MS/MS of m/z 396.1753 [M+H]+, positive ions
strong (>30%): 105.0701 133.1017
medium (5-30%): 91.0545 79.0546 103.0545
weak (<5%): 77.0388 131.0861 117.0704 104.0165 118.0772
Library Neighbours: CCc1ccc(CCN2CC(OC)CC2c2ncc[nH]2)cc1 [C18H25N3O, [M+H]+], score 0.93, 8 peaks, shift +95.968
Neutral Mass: 395.1667
Formula: C22H25N3O2S
Smiles: CCc1ccc(C(C)NC(=O)CSCc2nc(-c3ccccc3C)no2)cc1
Instrument: Bruker timsTOF Pro 2
Collision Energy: 60 eV
Ccs: 198.6
